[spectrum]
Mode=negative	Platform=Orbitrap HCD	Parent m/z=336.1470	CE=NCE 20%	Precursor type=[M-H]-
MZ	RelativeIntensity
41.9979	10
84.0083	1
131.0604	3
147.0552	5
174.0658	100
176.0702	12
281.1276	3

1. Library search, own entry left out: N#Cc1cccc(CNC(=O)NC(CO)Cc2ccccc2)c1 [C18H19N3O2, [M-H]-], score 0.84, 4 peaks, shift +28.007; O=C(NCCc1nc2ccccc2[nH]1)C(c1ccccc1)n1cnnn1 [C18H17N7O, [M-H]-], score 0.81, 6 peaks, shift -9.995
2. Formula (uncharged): C18H19N5O2
3. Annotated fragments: 41.9979 CNO-
4. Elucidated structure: c1nnnn1C(C(=O)NC(CO)Cc1ccccc1)c1ccccc1
